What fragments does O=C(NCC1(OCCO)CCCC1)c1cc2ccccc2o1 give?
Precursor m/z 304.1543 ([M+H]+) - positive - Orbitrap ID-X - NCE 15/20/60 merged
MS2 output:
"idx","Product m/z","rel_int","Ion"
"1","242.1174","100","C15H16NO2+"
"2","145.0282","71","C9H5O2+"
"3","81.0697","22","C6H9+"
"4","174.0549","9","C10H8NO2+"
"5","162.0548","7","C9H8NO2+"
"6","79.0540","6","C6H7+"
"7","89.0384","5","C7H5+"
"8","119.0490","4","C8H7O+"
"9","91.0540","4","C7H7+"
